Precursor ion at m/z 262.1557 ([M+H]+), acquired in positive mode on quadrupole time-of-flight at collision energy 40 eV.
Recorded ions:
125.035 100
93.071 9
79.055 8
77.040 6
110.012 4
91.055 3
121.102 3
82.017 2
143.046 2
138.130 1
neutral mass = 261.1477
precursor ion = C14H20N3O2+
fragments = 125.035 C5H5N2O2+, 110.012 C4H2N2O2+, 93.071 C7H9+, 79.055 C6H7+, 77.040 C6H5+
formula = C14H19N3O2
rdbe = 7
groups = amide, methoxy, pyrazole
smiles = COc1cc(C(=O)N2CC3(CCC3)C2C2CC2)n[nH]1
